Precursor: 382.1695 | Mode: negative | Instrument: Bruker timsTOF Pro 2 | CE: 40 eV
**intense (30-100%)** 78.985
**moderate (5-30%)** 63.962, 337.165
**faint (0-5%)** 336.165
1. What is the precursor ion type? [M+HCOO]-
2. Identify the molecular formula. C18H27NO3S
3. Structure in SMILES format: CC(C)(C)c1ccc(C2(C(=O)NCCCS(C)(=O)=O)CC2)cc1
4. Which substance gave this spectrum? 1-(4-tert-butylphenyl)-N-(3-methanesulfonylpropyl)cyclopropane-1-carboxamide
